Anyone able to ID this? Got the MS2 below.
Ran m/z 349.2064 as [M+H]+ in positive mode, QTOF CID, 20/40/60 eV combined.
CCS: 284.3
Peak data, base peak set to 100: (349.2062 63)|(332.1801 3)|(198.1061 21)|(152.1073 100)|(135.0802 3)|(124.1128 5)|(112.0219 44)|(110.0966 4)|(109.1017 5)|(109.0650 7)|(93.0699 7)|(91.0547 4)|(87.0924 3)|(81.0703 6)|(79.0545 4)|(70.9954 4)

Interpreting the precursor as [M+H]+ gives M = 349.2064 - 1.0073, i.e. 348.1991 Da.
Candidates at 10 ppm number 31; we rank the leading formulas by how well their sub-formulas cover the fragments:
C15H29FN4O2S -1.2 ppm, 100%
C18H28N4OS +2.1 ppm, 100%
C16H33N2O2PS -2.6 ppm, 100%
C17H33ClN2OS -3.1 ppm, 97%
C15H32N4OS2 -7.6 ppm, 95%
Rather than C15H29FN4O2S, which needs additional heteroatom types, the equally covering C18H28N4OS is selected (+2.1 ppm, RDBE 7).
Assigned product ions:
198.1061 C9H16N3S+, loss of C9H13NO
152.1073 C9H14NO+, loss of C9H15N3S
112.0219 C5H6NS+, loss of C13H23N3O
109.0650 C7H9O+, loss of C11H20N4S
93.0699 C7H9+, loss of C11H20N4OS
These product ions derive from Cc1ncc(CN2CCN(C(=O)CC3CC4CCC(C3)N4)CC2)s1, molecular formula C18H28N4OS.
